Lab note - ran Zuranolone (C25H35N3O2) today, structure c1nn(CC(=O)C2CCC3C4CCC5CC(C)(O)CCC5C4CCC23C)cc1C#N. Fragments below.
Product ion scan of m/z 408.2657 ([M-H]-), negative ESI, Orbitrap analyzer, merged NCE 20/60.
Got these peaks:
65.014,8% [C3HN2-] 92.025,3% [C4H2N3-] 106.017,4% [C5H2N2O-] 106.041,20% [C5H4N3-] 408.264,100% [C25H34N3O2-]
